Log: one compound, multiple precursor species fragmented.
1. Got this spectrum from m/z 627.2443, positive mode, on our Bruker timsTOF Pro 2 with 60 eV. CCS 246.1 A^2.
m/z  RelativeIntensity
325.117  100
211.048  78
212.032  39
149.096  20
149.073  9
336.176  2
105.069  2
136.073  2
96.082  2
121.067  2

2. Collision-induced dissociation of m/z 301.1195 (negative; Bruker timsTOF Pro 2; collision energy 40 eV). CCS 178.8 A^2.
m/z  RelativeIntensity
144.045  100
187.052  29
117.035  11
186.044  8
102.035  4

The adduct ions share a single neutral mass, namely 302.1275 from 627.2443 as [2M+Na]+; 302.1268 from 301.1195 as [M-H]-.
Formula	C16H18N2O4
Fragments	from the [M-H]- precursor, 187.052 C10H7N2O2-; 186.044 C10H6N2O2-; 144.045 C9H6NO-
Smiles	CCC(C)(CC(=O)O)NC(=O)c1coc(-c2ccccc2)n1
Name	3-methyl-3-[(2-phenyl-1,3-oxazol-4-yl)formamido]pentanoic acid
